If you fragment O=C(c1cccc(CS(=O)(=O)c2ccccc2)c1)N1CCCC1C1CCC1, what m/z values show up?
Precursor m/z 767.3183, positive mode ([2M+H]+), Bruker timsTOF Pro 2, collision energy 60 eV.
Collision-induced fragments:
91.0547 | 2 [C7H7+]
119.0498 | 39 [C8H7O+]
242.1546 | 20 [C16H20NO+]
259.0425 | 75 [C14H11O3S+]
384.1635 | 100 [C22H26NO3S+]
CCS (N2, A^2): 271.7
